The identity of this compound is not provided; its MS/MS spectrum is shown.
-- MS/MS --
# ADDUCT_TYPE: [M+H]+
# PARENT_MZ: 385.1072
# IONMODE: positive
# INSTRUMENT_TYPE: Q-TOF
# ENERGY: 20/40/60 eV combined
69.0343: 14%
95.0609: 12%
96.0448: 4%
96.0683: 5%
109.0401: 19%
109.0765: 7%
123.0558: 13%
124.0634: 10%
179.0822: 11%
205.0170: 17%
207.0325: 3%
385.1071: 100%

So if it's [M+H]+, the molecule itself is 385.1072 - 1.0073 = 384.0999 Da.
A 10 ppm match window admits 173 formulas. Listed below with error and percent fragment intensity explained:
C15H18F2N6S2 -0.8 ppm, 100%
C17H16N6O3S -1.4 ppm, 100%
C14H14F2N6O5 +1.4 ppm, 100%
C19H17ClN4O3 +2.6 ppm, 100%
Explained-intensity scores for C19H17ClN4O3 and C15H18F2N6S2 are indistinguishable; the molecular formula is C19H17ClN4O3 (+2.6 ppm, RDBE 13).
Fragments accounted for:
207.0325 C10H8ClN2O+, loss of C9H10N2O2
205.0170 C10H6ClN2O+, loss of C9H12N2O2
123.0558 C6H7N2O+, loss of C13H11ClN2O2
109.0765 C6H9N2+, loss of C13H9ClN2O3
109.0401 C5H5N2O+, loss of C14H13ClN2O2
96.0683 C5H8N2+, loss of C14H10ClN2O3
96.0448 C5H6NO+, loss of C14H12ClN3O2
95.0609 C5H7N2+, loss of C14H11ClN2O3
69.0343 C4H5O+, loss of C15H13ClN4O2
Cleavage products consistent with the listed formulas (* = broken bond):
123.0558 *COC(*)c1ccnn1C
109.0401 *OC(*)c1ccnn1C
96.0683 *C(*)c1ccnn1C
95.0609 *C(*)c1ccnn1C
Assigned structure c1(Cl)cc(C)c2oc(-c3noc(C4CCOC4c4ccnn4C)n3)cc2c1; molecular formula C19H17ClN4O3.
